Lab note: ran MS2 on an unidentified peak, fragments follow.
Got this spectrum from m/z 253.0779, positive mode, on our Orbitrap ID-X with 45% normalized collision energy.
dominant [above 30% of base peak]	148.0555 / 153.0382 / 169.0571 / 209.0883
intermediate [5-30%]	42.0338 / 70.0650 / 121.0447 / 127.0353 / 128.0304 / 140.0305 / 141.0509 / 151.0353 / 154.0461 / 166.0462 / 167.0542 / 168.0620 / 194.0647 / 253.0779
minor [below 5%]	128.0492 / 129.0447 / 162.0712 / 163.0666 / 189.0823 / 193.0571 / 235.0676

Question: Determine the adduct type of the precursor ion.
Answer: [M+H]+
Question: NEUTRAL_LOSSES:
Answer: H2O (water) to 235.0676, CO2 (carbon dioxide) to 209.0883
Question: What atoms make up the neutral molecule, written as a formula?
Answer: C12H10F2N2O2
Question: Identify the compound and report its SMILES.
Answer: Cc1nn(-c2ccc(F)cc2F)c(C)c1C(=O)O
